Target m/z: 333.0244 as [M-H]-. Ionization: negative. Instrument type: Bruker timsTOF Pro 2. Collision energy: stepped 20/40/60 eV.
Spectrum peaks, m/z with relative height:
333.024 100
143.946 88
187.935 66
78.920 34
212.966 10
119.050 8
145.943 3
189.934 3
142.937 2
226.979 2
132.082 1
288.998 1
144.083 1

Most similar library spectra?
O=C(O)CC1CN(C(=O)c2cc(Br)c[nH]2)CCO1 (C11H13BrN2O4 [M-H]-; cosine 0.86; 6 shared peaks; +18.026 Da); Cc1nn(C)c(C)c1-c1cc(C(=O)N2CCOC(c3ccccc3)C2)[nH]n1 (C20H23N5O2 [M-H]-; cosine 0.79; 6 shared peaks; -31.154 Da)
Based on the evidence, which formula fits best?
C15H15BrN2O2
Product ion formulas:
212.966 C7H6BrN2O-, 143.946 C4H3BrN-, 78.920 Br-
Best-matching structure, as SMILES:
O=C(c1cc(Br)c[nH]1)N1CCOC(c2ccccc2)C1
